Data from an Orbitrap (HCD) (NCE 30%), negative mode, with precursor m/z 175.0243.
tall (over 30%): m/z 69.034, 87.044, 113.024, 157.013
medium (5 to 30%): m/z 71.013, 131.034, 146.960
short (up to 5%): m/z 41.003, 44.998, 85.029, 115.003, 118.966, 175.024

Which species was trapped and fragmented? [M-H]-. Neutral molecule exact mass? 176.0321. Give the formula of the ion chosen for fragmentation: C6H7O6-. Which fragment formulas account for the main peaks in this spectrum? 157.013 C6H5O5-; 131.034 C5H7O4-; 113.024 C5H5O3-; 87.044 C4H7O2-; 69.034 C4H5O-. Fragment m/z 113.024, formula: C5H5O3-. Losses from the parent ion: H2O (water) to 157.013; CO2 (carbon dioxide) to 131.034. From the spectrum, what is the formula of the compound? C6H8O6. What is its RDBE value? 3. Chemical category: Carboxylic acids and derivatives. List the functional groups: carboxylic acid. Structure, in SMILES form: O=C(O)CC(CC(=O)O)C(=O)O. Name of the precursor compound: Tricarballylic acid.
